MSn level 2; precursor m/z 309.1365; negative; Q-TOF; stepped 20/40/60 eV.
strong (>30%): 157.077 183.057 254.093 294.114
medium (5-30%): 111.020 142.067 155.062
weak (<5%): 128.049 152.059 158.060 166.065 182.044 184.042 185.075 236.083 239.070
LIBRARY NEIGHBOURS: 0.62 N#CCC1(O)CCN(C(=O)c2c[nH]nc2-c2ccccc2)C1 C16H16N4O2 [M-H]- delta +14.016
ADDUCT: [M-H]-
FORMULA: C17H18N4O2
FRAGMENTS: 294.114 C16H14N4O2-, 183.057 C11H7N2O-, 157.077 C10H9N2-, 155.062 C10H7N2-, 152.059 C7H8N2O2-, 142.067 C10H8N-, 128.049 C9H6N-
SMILES: CCc1noc(C)c1NC(=O)NCc1ccc2ncccc2c1
